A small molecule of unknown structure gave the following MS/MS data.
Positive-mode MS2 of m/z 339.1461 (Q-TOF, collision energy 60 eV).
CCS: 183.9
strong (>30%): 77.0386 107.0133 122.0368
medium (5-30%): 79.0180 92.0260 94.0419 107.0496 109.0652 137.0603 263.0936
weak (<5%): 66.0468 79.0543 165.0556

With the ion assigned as [M+H]+, the free molecule has mass 339.1461 - 1.0073 = 338.1388.
Taking C18H18N4O3 from the 53 candidates at 10 ppm (+2.8 ppm error, RDBE 12).
So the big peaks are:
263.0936 C15H11N4O+, loss of C3H8O2
165.0556 C9H9O3+, loss of C9H10N4
137.0603 C8H9O2+, loss of C10H10N4O
109.0652 C7H9O+, loss of C11H10N4O2
107.0496 C7H7O+, loss of C11H12N4O2
79.0543 C6H7+, loss of C12H12N4O3
77.0386 C6H5+, loss of C12H14N4O3; phenyl
Substructure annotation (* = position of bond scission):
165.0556 *C(=O)c1cc(OC)cc(OC)c1
137.0603 *c1cc(OC)cc(OC)c1
79.0543 *c1ccccc1*
77.0386 *c1ccccc1*
Answer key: 3,5-dimethoxy-N-[2-(4-methyl-4H-1,2,4-triazol-3-yl)phenyl]benzamide (C18H18N4O3); SMILES COc1cc(OC)cc(C(=O)Nc2ccccc2-c2nncn2C)c1
